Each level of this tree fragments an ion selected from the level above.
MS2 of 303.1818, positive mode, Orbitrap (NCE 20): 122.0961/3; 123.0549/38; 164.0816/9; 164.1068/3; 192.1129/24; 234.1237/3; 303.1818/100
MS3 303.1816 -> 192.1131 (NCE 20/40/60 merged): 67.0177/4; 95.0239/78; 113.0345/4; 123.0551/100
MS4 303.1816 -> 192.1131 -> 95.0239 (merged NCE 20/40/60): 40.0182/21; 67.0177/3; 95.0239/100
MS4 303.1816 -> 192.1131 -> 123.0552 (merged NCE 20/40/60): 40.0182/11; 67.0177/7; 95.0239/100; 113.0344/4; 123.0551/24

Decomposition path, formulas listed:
C16H23N4O2+ -(C6H9NO)-> C10H14N3O+ -(C6H11N)-> C4H3N2O+
C16H23N4O2+ -(C6H9NO)-> C10H14N3O+ -(C4H7N)-> C6H7N2O+
The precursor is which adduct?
[M+H]+
Molecular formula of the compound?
C16H22N4O2
Q: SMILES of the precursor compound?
CCc1onc(C)c1C1CCCN1C(=O)c1ccnn1CC
Exam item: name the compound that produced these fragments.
5-ETHYL-4-[1-(1-ETHYL-1H-PYRAZOLE-5-CARBONYL)PYRROLIDIN-2-YL]-3-METHYL-1,2-OXAZOLE
